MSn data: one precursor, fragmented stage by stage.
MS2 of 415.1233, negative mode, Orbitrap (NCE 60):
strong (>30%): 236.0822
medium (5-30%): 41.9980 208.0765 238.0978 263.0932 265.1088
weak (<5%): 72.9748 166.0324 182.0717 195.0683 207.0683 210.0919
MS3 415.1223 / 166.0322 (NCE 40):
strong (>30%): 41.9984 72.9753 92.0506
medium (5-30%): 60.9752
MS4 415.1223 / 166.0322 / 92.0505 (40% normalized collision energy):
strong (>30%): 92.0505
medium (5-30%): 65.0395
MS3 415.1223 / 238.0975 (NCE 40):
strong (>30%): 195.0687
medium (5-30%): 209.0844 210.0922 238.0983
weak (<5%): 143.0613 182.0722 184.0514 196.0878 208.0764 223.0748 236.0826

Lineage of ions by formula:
C23H19N4O2S-, minus C15H11N3O gives C8H8NOS-
C23H19N4O2S-, minus C9H7NOS gives C14H12N3O-
Adduct	[M-H]-
Formula	C23H20N4O2S
Smiles	c1(=O)c2c(nc3cc(-c4ccccc4)[nH]n13)CCN(C(=O)CSc1ccccc1)C2
